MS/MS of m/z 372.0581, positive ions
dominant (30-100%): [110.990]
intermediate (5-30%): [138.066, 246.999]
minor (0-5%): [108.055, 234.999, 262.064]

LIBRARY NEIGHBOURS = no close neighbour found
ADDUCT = [M+H]+
NEUTRAL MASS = 371.0511
CANDIDATE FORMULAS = C16H13N5O2S2 (-0.7 ppm), C13H17ClF2NO5P (+2.0 ppm), C14H14ClN3O7 (-3.2 ppm), C12H13ClF3N3O5 (+3.3 ppm), C19H12F2NO3P (-3.9 ppm); 78 CHNOPSFCl formulas within 5 ppm
FORMULA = C16H13N5O2S2
GROUPS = amide; thiophene; pyrazole
SMILES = Cn1nccc1C(=O)NCc1ccc(-c2nc(-c3cccs3)no2)s1
NAME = 1-METHYL-N-({5-[3-(THIOPHEN-2-YL)-1,2,4-OXADIAZOL-5-YL]THIOPHEN-2-YL}METHYL)-1H-PYRAZOLE-5-CARBOXAMIDE
INSTRUMENT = Orbitrap ID-X
COLLISION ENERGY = NCE 20%
